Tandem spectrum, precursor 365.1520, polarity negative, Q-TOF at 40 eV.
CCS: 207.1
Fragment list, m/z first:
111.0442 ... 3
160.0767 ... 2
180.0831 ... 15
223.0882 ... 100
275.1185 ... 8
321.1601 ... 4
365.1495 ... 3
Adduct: [M-H]-
Formula: C18H23FN2O5
Fragments: 321.1601 C17H22FN2O3-; 180.0831 C10H11FNO-
Smiles: O=C(O)CC1(NC(=O)c2ccc(N3CCOCC3)c(F)c2)CCOCC1
